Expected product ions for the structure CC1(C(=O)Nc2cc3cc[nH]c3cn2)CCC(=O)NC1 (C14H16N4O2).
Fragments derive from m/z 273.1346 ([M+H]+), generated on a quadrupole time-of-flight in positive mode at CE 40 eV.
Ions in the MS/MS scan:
112.0761,30  117.0451,100  134.0717,86  144.0561,21  146.0718,15  160.0510,21  198.1030,33  244.1086,20
